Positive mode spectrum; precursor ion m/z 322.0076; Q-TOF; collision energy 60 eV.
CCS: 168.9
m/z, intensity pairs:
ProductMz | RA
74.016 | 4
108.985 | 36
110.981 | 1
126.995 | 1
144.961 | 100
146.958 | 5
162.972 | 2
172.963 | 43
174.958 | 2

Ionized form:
[M+H]+
Proposed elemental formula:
C12H13Cl2NO3S
Candidate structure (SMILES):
C1CN(C(=O)c2cc(Cl)cc(Cl)c2)CC1S(C)(=O)=O
